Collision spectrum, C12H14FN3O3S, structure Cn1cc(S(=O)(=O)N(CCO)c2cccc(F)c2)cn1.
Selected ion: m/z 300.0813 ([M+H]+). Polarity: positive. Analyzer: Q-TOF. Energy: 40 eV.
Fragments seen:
strong (>30%): 124.056 [C7H7FN+]
medium (5-30%): 82.052 [C4H6N2+] 138.072 [C8H9FN+] 145.007 [C4H5N2O2S+]
weak (<5%): 81.045 [C4H5N2+] 96.037 [C6H5F+] 97.044 [C6H6F+] 136.056 [C8H7FN+]
CCS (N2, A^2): 165.9
